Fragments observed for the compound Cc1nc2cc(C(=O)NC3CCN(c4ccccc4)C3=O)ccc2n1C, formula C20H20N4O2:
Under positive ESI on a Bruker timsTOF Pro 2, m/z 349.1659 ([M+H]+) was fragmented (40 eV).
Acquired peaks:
- DOMINANT [over 30%]: 173.0715 [C10H9N2O+]	216.1135 [C12H14N3O+]
- INTERMEDIATE [5 to 30%]: 145.0765 [C9H9N2+]	228.1135 [C13H14N3O+]
